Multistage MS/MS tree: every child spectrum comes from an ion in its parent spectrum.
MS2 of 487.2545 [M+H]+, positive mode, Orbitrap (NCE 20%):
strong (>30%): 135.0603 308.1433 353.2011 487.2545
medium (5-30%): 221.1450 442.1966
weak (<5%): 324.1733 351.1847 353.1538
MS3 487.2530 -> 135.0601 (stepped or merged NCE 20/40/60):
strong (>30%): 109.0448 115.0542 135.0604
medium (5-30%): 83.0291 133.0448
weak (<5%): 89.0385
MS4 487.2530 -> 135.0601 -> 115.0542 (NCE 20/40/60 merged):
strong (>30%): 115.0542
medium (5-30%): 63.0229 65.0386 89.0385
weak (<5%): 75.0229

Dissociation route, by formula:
C26H36FN4O2S+ -(C17H28N4O2S)-> C9H8F+ -(FH)-> C9H7+
Formula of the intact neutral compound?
C26H35FN4O2S
Proposed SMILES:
CN(C)C1CN(C2CCc3cccc(F)c32)CC1c1ccc(N2CCN(S(C)(=O)=O)CC2)cc1
